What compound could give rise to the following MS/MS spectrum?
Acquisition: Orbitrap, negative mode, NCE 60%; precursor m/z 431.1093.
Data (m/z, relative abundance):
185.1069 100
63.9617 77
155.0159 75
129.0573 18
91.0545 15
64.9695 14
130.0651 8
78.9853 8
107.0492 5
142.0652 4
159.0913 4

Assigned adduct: [M-H]-. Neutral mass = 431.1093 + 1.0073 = 432.1166 Da.
141 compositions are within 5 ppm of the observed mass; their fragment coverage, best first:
C18H22F2N2O6S -0.2 ppm, 100%
C15H25N6O3PS2 -0.3 ppm, 100%
C16H25ClN6O2S2 -0.7 ppm, 100%
C14H21FN8O3S2 +0.9 ppm, 100%
C21H24N2O4S2 -2.7 ppm, 100%
Fragment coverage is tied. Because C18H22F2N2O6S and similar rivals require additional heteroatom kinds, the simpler C21H24N2O4S2 is chosen (-2.7 ppm; RDBE 11).
Peak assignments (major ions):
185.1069 C12H13N2-, loss of C9H10O4S2
155.0159 C7H7O2S-, loss of C14H16N2O2S
129.0573 C9H7N-, loss of C12H16NO4S2
91.0545 C7H7-, loss of C14H16N2O4S2
63.9617 O2S-, loss of C21H23N2O2S
The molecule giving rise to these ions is Cc1ccc(S(=O)(=O)C2CS(=O)(=O)CC2NCCc2c[nH]c3ccccc23)cc1 (C21H24N2O4S2).
